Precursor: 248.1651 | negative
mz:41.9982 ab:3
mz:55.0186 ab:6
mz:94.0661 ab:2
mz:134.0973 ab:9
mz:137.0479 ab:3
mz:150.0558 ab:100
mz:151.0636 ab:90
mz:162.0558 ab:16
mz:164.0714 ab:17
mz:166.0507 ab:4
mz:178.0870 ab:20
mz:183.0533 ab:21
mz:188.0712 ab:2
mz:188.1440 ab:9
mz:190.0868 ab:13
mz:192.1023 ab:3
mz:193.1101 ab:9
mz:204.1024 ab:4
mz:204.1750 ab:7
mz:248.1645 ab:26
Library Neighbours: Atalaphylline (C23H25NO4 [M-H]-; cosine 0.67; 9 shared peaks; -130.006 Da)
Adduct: [M-H]-
Candidate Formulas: C10H24ClN5 (+1.4 ppm), C15H23NO2 (-2.0 ppm), C8H20FN7O (+4.2 ppm), C8H23N7S (-4.8 ppm)
Formula: C15H23NO2
Fragments: 193.1101 C11H15NO2-; 190.0868 C11H12NO2-; 188.1440 C13H18N-; 178.0870 C10H12NO2-; 164.0714 C9H10NO2-; 162.0558 C9H8NO2-; 151.0636 C8H9NO2-; 150.0558 C8H8NO2-
Smiles: CCCCc1c(CC=C(C)C)[nH]c(O)c(C)c1=O
Instrument: Orbitrap ID-X
Collision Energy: NCE 45
